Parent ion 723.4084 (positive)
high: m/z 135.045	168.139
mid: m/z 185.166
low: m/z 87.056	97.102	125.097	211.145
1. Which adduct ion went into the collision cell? [2M+H]+
2. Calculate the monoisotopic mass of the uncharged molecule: 361.2002
3. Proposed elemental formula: C19H27N3O4
4. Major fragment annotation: 185.166 C10H21N2O+, 168.139 C10H18NO+, 135.045 C8H7O2+
5. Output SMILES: C(CNC(=O)CC1CCCCC1)NC(=O)NCc1ccc2c(c1)OCO2
6. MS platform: Bruker timsTOF Pro 2
7. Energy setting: 60 eV
8. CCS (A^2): 267.8
